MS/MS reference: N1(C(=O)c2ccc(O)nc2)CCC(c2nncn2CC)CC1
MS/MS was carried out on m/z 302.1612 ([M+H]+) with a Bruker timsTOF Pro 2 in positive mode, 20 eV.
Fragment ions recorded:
[181.1454, 999] "C9H17N4+"
[302.1616, 834] "C15H20N5O2+"
[207.1246, 136] "C10H15N4O+"
[122.0238, 59] "C6H4NO2+"
